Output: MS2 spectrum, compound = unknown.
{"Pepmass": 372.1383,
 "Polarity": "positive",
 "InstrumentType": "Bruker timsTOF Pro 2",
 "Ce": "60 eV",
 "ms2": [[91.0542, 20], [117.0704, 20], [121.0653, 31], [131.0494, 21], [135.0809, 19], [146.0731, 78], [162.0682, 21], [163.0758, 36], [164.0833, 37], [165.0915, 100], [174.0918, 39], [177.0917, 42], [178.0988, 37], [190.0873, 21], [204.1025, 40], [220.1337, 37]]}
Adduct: [M+H]+. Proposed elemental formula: C19H21N3O3S. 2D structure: COc1cc2c(cc1OC)CN(C(C)c1nc(-c3cccs3)no1)CC2.
